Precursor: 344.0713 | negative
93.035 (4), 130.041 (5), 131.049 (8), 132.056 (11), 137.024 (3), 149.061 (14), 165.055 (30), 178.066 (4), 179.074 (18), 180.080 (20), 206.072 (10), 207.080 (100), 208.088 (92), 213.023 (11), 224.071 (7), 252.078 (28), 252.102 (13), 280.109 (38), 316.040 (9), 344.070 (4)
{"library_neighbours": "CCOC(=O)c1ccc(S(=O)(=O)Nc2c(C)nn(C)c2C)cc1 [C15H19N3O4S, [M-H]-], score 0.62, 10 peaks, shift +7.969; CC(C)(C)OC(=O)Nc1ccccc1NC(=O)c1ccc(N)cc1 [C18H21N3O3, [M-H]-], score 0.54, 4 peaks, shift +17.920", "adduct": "[M-H]-", "formula": "C16H15N3O4S", "fragments": "213.023 C9H9O4S-; 149.061 C9H9O2-; 132.056 C7H6N3-", "smiles": "CCOC(=O)c1ccc(S(=O)(=O)Nc2ccc3cn[nH]c3c2)cc1", "instrument": "Bruker timsTOF Pro 2", "collision_energy": "40 eV", "ccs": "183.9"}
